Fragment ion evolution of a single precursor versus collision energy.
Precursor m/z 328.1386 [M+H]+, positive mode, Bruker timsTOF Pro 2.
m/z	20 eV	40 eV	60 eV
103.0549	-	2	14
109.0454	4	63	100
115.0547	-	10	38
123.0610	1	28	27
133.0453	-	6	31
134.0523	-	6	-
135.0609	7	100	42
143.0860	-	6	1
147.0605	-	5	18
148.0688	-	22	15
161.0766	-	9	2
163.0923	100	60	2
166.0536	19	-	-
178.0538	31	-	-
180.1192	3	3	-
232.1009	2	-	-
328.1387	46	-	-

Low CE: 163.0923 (C11H12F+) most intense. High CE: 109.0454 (C7H6F+) most intense.
{"fragments": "178.0538 C6H12NO3S+; 166.0536 C5H12NO3S+; 163.0923 C11H12F+; 148.0688 C10H9F+; 147.0605 C10H8F+; 135.0609 C9H8F+; 133.0453 C9H6F+; 123.0610 C8H8F+", "formula": "C16H22FNO3S", "smiles": "CCCS(=O)(=O)CC(=O)N1CC(C)CC1c1ccccc1F"}
